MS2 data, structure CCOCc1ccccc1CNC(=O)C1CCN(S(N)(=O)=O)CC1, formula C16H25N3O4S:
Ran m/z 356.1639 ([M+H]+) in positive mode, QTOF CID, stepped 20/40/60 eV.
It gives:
77.039:4[C6H5+] 82.065:28[C5H8N+] 84.081:35[C5H10N+] 91.054:6[C7H7+] 93.070:13[C7H9+] 105.070:23[C8H9+] 109.007:8[CH5N2O2S+] 112.076:15[C6H10NO+] 118.066:6[C8H8N+] 120.081:71[C8H10N+] 121.065:5[C8H9O+] 146.027:4[C5H8NO2S+] 163.054:39 191.049:11 231.150:8[C14H19N2O+] 265.100:5[C13H17N2O2S+] 293.096:28[C14H17N2O3S+] 310.123:100[C14H20N3O3S+] 312.121:8 356.164:4[C16H26N3O4S+]
